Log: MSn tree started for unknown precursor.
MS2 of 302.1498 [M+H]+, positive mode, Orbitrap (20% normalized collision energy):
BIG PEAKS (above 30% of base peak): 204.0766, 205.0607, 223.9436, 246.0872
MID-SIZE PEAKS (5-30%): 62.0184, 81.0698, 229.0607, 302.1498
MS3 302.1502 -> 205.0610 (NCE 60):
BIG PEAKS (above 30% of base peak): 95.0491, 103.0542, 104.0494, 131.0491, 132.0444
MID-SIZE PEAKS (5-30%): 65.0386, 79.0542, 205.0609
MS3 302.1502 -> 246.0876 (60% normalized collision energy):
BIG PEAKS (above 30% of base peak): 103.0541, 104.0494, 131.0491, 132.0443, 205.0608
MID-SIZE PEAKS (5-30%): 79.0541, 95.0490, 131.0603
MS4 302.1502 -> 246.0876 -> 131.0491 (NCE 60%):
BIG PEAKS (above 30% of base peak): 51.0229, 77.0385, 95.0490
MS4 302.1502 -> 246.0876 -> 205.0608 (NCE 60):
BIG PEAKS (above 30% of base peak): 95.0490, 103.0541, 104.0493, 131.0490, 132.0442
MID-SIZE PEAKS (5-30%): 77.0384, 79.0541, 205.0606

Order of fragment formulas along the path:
C16H20N3O3+ -(C4H8)-> C12H12N3O3+ -(C2H3N)-> C10H9N2O3+
FORMULA	C16H19N3O3
SMILES	CC1(C)CC(NC(=O)c2cc(-c3ccccc3O)n[nH]2)CO1
